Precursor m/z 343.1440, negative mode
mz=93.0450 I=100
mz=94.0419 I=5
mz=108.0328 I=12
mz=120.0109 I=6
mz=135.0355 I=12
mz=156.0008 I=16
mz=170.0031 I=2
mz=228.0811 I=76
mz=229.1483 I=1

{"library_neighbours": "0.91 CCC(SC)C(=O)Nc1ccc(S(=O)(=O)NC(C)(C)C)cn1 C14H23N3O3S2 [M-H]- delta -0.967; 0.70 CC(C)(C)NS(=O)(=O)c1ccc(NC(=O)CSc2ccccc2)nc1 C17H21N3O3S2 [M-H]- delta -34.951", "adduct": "[M-H]-", "formula": "C14H24N4O4S", "groups": "alcohol, sulfonamide, urea, pyridine", "smiles": "CCC(CO)NC(=O)Nc1ccc(S(=O)(=O)NC(C)(C)C)cn1", "instrument": "Bruker timsTOF Pro 2", "collision_energy": "40 eV", "ccs": "199.5"}
